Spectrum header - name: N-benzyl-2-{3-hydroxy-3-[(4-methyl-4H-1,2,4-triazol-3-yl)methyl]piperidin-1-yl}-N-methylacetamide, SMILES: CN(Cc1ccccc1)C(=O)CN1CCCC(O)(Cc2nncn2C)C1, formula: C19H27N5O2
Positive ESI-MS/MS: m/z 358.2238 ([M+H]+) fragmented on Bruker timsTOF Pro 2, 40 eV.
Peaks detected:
#M/Z|abundance [%]|assignment
112.076|100|C6H10NO+
257.165|39|C16H21N2O+
191.129|27|C10H15N4+
209.140|16|C10H17N4O+
98.072|14|C4H8N3+
91.055|12|C7H7+
166.098|9|C8H12N3O+
108.081|7|C7H10N+
261.160|6|C15H21N2O2+
162.099|6|
148.087|6|C8H10N3+
CCS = 186.6
